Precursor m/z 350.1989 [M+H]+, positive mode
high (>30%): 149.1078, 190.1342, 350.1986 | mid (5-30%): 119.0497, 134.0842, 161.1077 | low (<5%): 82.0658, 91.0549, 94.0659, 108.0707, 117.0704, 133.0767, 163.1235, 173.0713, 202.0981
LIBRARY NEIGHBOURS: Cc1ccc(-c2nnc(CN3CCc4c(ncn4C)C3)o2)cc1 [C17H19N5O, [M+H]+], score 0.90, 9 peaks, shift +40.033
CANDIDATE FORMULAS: C20H23N5O (+3.9 ppm), C15H29FN3O3P (-4.1 ppm), C20H31NS2 (+5.2 ppm); 27 CHNOPSFCl formulas within 10 ppm
FORMULA: C20H23N5O
FRAGMENTS: 190.1342 C11H16N3+, 161.1077 C10H13N2+, 149.1078 C9H13N2+, 134.0842 C8H10N2+, 133.0767 C8H9N2+
SMILES: Cc1ccc(-c2nnc(CN3CCc4c(nc(C5CC5)n4C)C3)o2)cc1
INSTRUMENT: Bruker timsTOF Pro 2
COLLISION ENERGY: stepped 20/40/60 eV
